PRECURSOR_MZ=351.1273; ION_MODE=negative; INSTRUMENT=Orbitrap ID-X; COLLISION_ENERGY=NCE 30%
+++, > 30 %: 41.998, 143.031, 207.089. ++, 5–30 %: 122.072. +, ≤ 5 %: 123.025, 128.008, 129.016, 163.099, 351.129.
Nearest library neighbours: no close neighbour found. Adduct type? [M-H]-. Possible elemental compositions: C12H23F3O8 (+0.2 ppm), C16H18F2N4O3 (-0.3 ppm), C11H19ClF2N8O (+2.1 ppm), C19H20N4OS (-3.4 ppm), C11H21FN6O4S (+4.8 ppm); 41 CHNOPSFCl formulas within 5 ppm. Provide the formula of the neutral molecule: C16H18F2N4O3. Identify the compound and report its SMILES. COc1ccc(F)c(C(=O)NCC2CCC(c3n[nH]c(C)n3)O2)c1F.
